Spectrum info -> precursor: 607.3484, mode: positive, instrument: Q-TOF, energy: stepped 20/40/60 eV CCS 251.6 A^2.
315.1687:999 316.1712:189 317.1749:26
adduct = [2M+Na]+
formula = C16H24N2O3
fragments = 315.1687 C16H24N2NaO3+
